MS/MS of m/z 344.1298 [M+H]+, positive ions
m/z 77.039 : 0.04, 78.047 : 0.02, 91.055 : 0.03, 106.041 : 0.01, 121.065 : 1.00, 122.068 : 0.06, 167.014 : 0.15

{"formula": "C19H18FNO4", "rdbe": "11", "groups": "carboxylic acid; amide; methoxy; benzene ring; aryl fluoride", "smiles": "COc1ccc(CN(C(=O)c2ccc(C(=O)O)cc2F)C2CC2)cc1", "instrument": "Bruker timsTOF Pro 2", "collision_energy": "40 eV", "ccs": "258.6"}
